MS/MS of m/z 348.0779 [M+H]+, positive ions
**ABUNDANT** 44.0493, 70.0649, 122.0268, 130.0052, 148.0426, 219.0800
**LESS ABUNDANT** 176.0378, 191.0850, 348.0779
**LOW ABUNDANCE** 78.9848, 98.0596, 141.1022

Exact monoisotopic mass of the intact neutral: 347.0707. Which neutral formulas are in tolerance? C13H18ClN3O4S (-0.1 ppm), C12H10FN9OS (-2.0 ppm), C22H9N3O2 (+3.3 ppm), C14H19ClFN3S2 (+3.8 ppm); 53 CHNOPSFCl formulas within 5 ppm. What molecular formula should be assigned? C13H18ClN3O4S. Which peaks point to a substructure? 70.0649 = pyrrolinium (proline/pyrrolidine immonium). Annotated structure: CN(CC(=O)N1CCC(Oc2ccncc2Cl)C1)S(C)(=O)=O. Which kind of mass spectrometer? Orbitrap ID-X. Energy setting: merged NCE 20/30/60.
